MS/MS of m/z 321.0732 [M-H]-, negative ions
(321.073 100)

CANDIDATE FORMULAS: C20H12F2O2 (-0.2 ppm), C13H20FO4PS (+0.3 ppm), C10H19ClN6S2 (+1.1 ppm), C8H20Cl2N4O5 (-1.9 ppm), C17H13F3O3 (-3.7 ppm); 43 CHNOPSFCl formulas within 5 ppm
FORMULA: C20H12F2O2
PRECURSOR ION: C20H11F2O2-
INSTRUMENT: Orbitrap ID-X
COLLISION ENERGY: NCE 20
